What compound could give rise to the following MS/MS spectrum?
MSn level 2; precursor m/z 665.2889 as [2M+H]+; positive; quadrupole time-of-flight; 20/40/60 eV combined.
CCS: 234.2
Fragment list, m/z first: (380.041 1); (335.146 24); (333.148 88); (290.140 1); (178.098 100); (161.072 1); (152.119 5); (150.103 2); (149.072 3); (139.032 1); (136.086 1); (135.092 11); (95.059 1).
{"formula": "C17H21ClN4O", "smiles": "Cc1ccc(Cl)cc1CNC(=O)N1CCC(c2ccn[nH]2)CC1", "name": "N-[(5-chloro-2-methylphenyl)methyl]-4-(1H-pyrazol-5-yl)piperidine-1-carboxamide"}
